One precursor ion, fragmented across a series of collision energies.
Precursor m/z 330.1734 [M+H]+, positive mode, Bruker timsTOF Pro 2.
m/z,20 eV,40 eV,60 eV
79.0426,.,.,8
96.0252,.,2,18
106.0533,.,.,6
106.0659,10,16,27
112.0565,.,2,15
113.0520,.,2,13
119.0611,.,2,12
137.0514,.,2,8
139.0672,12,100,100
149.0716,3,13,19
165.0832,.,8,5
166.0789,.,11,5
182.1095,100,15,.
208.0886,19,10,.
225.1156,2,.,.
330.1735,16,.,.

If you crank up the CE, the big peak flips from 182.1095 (C9H13FN3+) to 139.0672 (C7H8FN2+).
Q: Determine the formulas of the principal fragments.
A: 208.0886 C10H11FN3O+; 182.1095 C9H13FN3+; 166.0789 C8H9FN3+; 149.0716 C8H9N2O+; 139.0672 C7H8FN2+; 113.0520 C5H6FN2+; 96.0252 C5H3FN+
Q: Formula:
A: C17H20FN5O
Q: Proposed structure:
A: N(C(=O)N1CCN(c2ncccc2F)CC1)C(C)c1cccnc1
